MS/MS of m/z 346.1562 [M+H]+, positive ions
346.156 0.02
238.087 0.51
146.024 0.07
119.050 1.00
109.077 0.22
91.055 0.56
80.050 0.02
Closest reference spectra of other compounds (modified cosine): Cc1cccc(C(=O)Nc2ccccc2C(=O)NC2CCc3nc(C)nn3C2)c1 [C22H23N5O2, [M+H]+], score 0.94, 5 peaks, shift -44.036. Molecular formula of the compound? C21H19N3O2. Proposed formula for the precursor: C21H20N3O2+. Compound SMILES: Cc1ccccc1C(=O)Nc1ccccc1C(=O)NCc1cccnc1. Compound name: 2-methyl-N-(2-{[(pyridin-3-yl)methyl]carbamoyl}phenyl)benzamide. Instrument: Bruker timsTOF Pro 2. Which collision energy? stepped 20/40/60 eV. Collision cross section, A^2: 174.3.
